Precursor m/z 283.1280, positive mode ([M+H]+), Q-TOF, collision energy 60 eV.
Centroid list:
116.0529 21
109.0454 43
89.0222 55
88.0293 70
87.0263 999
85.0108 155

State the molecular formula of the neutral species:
C14H19FN2OS
Detected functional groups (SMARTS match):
amide; secondary amine; thioether; benzene ring; aryl fluoride
What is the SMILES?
NC(=O)C(CNC1CCSC1)Cc1ccc(F)cc1
